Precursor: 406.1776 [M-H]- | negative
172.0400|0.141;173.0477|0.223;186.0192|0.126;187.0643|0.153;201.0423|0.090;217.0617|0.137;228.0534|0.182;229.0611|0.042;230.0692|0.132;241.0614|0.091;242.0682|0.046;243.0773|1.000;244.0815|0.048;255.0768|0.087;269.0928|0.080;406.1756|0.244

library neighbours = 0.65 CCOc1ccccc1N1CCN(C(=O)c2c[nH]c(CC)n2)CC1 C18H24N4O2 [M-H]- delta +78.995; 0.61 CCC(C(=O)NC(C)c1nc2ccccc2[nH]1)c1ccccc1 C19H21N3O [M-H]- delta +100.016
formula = C23H25N3O4
fragments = 243.0773 C13H11N2O3-; 217.0617 C11H9N2O3-; 187.0643 C11H9NO2-; 173.0477 C10H7NO2-; 172.0400 C10H6NO2-
groups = amide, methoxy, aniline nitrogen, benzene ring, pyridine, piperazine
smiles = CCOc1ccccc1N1CCN(C(=O)c2cnc3cc(OC)ccc3c2O)CC1
instrument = Bruker timsTOF Pro 2
collision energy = 40 eV
ccs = 208.6
